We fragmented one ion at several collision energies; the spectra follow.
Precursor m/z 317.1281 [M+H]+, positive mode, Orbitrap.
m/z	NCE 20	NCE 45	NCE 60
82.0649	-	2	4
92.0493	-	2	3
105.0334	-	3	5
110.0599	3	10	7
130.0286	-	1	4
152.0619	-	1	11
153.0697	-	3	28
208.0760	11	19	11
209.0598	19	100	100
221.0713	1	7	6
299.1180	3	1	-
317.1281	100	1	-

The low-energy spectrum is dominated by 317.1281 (C20H17N2O2+), the high-energy spectrum by 209.0598 (C14H9O2+).
Fragments: 209.0598 C14H9O2+; 208.0760 C14H10NO+; 153.0697 C12H9+; 152.0619 C12H8+
Formula: C20H16N2O2
Smiles: O=C(NCc1cccnc1)c1ccccc1C(=O)c1ccccc1
Name: 2-benzoyl-N-(3-pyridinylmethyl)benzamide
